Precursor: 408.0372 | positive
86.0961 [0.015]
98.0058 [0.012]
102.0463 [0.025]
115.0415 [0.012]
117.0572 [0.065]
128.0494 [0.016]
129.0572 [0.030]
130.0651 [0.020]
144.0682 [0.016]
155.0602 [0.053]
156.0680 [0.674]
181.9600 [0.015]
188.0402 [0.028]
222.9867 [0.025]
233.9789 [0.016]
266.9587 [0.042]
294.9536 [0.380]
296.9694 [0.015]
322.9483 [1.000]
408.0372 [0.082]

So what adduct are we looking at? [M+H]+. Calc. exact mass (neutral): 407.0303. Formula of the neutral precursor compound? C17H18BrN3O2S. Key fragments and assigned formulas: 322.9483 C12H8BrN2O2S+, 294.9536 C11H8BrN2OS+, 266.9587 C10H8BrN2S+, 155.0602 C10H7N2+. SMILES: O=C(CSc1nccn(-c2ccc(Br)cc2)c1=O)NC1CCCC1. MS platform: Orbitrap ID-X, MSn scans merged into one pseudo-MS2. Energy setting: NCE 15/20/40/60 merged.
